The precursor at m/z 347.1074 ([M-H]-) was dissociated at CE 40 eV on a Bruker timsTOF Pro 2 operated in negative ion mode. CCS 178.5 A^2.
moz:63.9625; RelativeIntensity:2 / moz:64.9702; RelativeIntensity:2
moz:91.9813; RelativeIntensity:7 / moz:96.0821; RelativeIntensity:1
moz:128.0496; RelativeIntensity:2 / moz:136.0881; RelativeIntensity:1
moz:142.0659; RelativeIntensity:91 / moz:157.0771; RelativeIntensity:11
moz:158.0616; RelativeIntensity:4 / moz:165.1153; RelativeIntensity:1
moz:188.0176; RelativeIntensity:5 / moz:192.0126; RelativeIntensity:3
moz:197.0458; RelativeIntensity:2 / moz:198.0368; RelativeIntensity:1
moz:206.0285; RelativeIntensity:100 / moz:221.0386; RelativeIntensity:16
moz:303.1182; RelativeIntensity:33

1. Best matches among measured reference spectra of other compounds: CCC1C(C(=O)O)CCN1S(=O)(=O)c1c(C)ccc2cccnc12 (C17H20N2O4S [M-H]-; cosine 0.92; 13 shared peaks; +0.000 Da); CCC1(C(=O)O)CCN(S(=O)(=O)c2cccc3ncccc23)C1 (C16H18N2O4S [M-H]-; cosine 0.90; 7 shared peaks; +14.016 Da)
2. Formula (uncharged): C17H20N2O4S
3. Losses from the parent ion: CO2 (carbon dioxide) to 303.1182
4. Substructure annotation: carboxylic acid, sulfonamide, benzene ring, pyridine, pyrrolidine
5. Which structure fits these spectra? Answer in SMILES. CCC1C(C(=O)O)CCN1S(=O)(=O)c1c(C)ccc2ncccc12
6. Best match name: 2-ethyl-1-[(6-methylquinolin-5-yl)sulfonyl]pyrrolidine-3-carboxylic acid
